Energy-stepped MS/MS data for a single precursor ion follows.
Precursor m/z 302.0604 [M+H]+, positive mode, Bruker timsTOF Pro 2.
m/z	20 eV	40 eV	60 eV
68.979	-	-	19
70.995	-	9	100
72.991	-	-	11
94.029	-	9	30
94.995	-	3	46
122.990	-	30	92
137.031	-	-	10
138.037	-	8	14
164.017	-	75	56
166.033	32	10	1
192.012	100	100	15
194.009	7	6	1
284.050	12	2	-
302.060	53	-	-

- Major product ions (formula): 284.050 C14H10N3O2S+; 192.012 C9H6NO2S+; 166.033 C8H8NOS+; 164.017 C8H6NOS+; 138.037 C7H8NS+; 137.031 C7H7NS+; 94.029 C5H4NO+
- What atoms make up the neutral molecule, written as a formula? C14H11N3O3S
- Output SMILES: c1(NC(=O)c2nc(-c3ccco3)sc2C)ncccc1O
